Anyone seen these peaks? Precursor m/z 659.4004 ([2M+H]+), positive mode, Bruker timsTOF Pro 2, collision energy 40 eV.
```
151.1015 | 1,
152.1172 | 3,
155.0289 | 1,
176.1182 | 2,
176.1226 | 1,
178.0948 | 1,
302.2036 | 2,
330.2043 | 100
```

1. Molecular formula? C16H23N7O
2. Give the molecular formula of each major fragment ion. 330.2043 C16H24N7O+, 152.1172 C8H14N3+
3. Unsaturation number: 9
4. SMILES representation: CCn1nc(NC(=O)C2Cn3c(C)nnc3CN2C)cc1C1CC1
